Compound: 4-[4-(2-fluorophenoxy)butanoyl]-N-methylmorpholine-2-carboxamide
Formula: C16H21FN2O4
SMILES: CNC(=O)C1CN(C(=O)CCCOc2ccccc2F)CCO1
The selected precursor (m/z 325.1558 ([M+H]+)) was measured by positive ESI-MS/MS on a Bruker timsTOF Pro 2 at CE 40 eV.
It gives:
- strong [above 30% of base peak]: 213.124	145.098	86.060
- medium [5-30%]: 139.056	125.040	116.071	114.055	69.033
CCS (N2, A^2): 173.2
